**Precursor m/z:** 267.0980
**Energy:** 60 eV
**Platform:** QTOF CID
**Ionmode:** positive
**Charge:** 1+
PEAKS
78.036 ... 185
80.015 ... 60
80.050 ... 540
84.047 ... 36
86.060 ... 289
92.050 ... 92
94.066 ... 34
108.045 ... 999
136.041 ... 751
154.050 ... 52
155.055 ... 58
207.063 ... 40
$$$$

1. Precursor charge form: [M+H]+
2. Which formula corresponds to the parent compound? C12H14N2O5
3. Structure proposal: O=C(O)C1COCCN1C(=O)c1coc(C2CC2)n1
